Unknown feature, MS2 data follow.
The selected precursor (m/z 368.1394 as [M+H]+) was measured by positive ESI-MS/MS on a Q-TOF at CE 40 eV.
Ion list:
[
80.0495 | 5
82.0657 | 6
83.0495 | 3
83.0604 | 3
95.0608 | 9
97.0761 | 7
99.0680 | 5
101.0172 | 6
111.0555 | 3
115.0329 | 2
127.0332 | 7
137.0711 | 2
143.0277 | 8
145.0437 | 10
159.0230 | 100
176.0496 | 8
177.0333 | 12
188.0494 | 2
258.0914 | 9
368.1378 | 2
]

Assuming [M+H]+, subtracting the adduct gives 368.1394 - 1.0073 = 367.1321 Da for the neutral.
Of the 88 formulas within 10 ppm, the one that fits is C15H21N5O4S (+1.9 ppm, RDBE 8).
Fragment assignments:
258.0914 C10H16N3O3S+, loss of C5H6N2O
143.0277 C5H7N2OS+, loss of C10H15N3O3
111.0555 C5H7N2O+, loss of C10H15N3O3S
101.0172 C3H5N2S+, loss of C12H17N3O4
97.0761 C5H9N2+, loss of C10H13N3O4S
95.0608 C5H7N2+, loss of C10H15N3O4S
83.0495 C5H7O+, loss of C10H15N5O3S
82.0657 C5H8N+, loss of C10H14N4O4S
80.0495 C5H6N+, loss of C10H16N4O4S
Candidate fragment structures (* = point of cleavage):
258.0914 *C1CCC(CNS(=O)(=O)c2cn(C)c(C)n2)O1
111.0555 *c1nc(C2CC2)no1
97.0761 *c1cn(C)c(C)n1
95.0608 *c1cn(C)c(C)n1
Final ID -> Cc1nc(S(=O)(=O)NCC2CCC(c3nc(C4CC4)no3)O2)cn1C | C15H21N5O4S
